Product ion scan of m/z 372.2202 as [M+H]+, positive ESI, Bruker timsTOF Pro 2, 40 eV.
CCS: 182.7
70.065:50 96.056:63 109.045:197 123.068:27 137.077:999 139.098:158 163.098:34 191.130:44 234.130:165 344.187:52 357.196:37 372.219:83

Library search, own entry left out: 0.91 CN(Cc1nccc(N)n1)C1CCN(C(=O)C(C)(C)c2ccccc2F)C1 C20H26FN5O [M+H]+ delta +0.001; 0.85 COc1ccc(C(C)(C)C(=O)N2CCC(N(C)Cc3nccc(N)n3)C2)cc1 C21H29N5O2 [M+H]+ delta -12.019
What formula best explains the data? C20H26FN5O
Give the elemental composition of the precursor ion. C20H27FN5O+
List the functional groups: amide; tertiary amine; benzene ring; pyrrolidine; pyrimidine; aryl fluoride
Give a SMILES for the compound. c1c(F)cccc1C(C)(C)C(=O)N1CCC(N(C)Cc2nccc(N)n2)C1
Which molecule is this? 1-(3-{[(4-aminopyrimidin-2-yl)methyl](methyl)amino}pyrrolidin-1-yl)-2-(3-fluorophenyl)-2-methylpropan-1-one
